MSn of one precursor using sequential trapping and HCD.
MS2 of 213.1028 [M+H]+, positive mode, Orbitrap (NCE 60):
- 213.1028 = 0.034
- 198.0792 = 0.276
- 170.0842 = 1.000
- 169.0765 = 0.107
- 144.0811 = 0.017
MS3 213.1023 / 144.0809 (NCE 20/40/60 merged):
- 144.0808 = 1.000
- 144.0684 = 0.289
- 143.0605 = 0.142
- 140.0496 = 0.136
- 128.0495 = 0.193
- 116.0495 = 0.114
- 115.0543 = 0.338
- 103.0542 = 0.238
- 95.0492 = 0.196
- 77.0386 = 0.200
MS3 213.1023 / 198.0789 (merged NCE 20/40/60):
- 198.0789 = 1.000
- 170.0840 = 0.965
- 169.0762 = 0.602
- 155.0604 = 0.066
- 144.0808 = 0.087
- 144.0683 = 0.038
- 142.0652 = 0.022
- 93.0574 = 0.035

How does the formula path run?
C13H13N2O+, minus CH3 gives C12H10N2O+
Question: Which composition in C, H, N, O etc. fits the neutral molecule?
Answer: C13H12N2O
Question: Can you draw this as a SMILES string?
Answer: COc1ccc2c(c1)[nH]c1c(C)nccc12
Question: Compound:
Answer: Harmine
